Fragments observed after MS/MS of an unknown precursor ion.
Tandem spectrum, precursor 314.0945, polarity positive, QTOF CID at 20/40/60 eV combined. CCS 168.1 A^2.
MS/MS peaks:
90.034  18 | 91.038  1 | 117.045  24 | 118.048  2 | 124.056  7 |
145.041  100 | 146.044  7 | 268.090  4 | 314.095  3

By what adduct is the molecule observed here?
[M+H]+
Ion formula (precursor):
C16H13FN3O3+
What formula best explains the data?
C16H12FN3O3
What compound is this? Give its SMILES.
O=C(NC(C(=O)O)c1ccccc1F)c1cccc2cn[nH]c12
